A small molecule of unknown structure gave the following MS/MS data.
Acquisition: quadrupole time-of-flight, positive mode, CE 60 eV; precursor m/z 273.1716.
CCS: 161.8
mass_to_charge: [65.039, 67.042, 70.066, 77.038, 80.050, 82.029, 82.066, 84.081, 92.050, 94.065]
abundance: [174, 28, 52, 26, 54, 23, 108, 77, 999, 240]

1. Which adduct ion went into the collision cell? [M+H]+
2. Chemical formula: C15H20N4O
3. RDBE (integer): 8
4. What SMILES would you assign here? c1cncc(CN(Cc2ccon2)CC2CCNC2)c1
